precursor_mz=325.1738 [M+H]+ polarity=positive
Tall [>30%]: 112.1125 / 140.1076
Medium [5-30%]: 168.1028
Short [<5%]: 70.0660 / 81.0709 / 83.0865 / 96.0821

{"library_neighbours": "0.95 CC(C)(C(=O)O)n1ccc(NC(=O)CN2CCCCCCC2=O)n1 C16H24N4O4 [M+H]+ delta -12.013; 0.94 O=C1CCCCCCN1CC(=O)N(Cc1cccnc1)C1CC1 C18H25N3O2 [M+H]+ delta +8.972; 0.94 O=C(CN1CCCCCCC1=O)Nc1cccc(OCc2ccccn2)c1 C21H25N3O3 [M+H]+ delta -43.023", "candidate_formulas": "C14H23F3N2O3 (+1.4 ppm), C11H24N4O7 (+6.2 ppm), C9H24N8O3S (-8.3 ppm), C9H21F5N6O (-9.8 ppm); 34 CHNOPSFCl formulas within 10 ppm", "formula": "C14H23F3N2O3", "precursor_ion": "C14H24F3N2O3+", "fragments": "140.1076 C8H14NO+, 112.1125 C7H14N+, 96.0821 C6H10N+", "groups": "amide, lactam, alcohol, trifluoromethyl", "smiles": "CCC(NC(=O)CN1CCCCCCC1=O)C(O)C(F)(F)F", "name": "2-(2-oxoazocan-1-yl)-N-(1,1,1-trifluoro-2-hydroxypentan-3-yl)acetamide", "instrument": "Bruker timsTOF Pro 2", "collision_energy": "40 eV", "ccs": "241.8"}
